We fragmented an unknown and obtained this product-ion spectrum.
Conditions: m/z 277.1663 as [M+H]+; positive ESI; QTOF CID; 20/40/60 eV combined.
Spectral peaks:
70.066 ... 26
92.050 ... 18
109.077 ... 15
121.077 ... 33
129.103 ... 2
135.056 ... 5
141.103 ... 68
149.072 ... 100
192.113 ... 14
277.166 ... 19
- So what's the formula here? C14H20N4O2
- Which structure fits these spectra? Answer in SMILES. Cc1cccc(NC(=O)CN(C)CC(=O)NCC=C)n1
